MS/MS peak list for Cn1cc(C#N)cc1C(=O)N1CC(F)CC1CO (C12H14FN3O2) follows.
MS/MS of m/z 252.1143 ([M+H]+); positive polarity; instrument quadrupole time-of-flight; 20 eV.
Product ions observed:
TALL: 102.0721 [C5H9FN+] 133.0400 [C7H5N2O+]. MEDIUM: 146.0618 [C6H9FNO2+] 234.1043 [C12H13FN3O+] 252.1146 [C12H15FN3O2+]. SHORT: 82.0665 [C5H8N+].
CCS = 159.4
